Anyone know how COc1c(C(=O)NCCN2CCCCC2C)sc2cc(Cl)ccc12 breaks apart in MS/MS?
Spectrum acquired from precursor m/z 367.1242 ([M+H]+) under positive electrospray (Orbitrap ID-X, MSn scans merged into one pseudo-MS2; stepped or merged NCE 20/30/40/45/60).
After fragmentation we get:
45.034[9] | 68.979[6] |
100.112[4] "C6H14N+" | 112.112[2] "C7H14N+" |
118.995[14] | 126.128[3] "C8H16N+" |
138.995[3] | 153.964[37] "C7H3ClS+" |
174.001[3] "C9H4NOS+" | 179.967[2] "C8H3ClNS+" |
208.970[56] "C9H4ClNOS+" | 209.954[18] "C9H3ClO2S+" |
223.993[3] "C10H7ClNOS+" | 224.977[10] "C10H6ClO2S+" |
252.996[100] "C11H8ClNO2S+" | 268.019[92] "C12H11ClNO2S+" |
367.124[41] "C18H24ClN2O2S+"
